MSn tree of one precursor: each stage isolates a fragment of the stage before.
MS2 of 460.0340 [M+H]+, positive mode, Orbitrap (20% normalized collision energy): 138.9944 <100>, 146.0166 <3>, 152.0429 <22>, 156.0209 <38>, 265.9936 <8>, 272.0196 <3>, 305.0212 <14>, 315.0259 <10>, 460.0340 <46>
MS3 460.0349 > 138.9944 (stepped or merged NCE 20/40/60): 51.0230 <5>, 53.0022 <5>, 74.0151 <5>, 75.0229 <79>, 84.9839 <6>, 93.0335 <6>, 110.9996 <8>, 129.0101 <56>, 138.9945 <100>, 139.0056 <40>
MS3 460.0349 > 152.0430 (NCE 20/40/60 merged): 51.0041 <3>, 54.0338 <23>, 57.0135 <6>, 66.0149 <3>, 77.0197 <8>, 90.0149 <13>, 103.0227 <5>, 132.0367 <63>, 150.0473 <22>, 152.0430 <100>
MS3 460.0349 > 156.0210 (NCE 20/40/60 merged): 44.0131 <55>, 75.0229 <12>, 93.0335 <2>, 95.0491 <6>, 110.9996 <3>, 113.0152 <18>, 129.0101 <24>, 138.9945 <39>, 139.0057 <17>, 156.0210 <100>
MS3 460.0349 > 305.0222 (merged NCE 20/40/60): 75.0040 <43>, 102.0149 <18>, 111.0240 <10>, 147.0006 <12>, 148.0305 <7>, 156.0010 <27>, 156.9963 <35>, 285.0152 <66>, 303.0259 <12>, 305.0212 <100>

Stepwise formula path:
C18H12Cl2F4N5O+ -(C11H8ClF4N5)-> C7H4ClO+
C18H12Cl2F4N5O+ -(C11H5ClF4N4)-> C7H7ClNO+
- What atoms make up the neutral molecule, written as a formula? C18H11Cl2F4N5O
- Compound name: Parimifasor
- Candidate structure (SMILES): O=C(NC(=Nc1cc(C(F)(F)F)[nH]n1)Nc1cc(F)cc(Cl)c1)c1cccc(Cl)c1
